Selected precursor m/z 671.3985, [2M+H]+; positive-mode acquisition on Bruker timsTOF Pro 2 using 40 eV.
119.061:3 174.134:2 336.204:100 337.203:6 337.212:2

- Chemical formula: C16H25N5O3
- Parent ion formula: C32H51N10O6+
- Write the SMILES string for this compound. COCCN1CCCN(C(=O)c2cn[nH]c2C2CCNC2)CC1=O
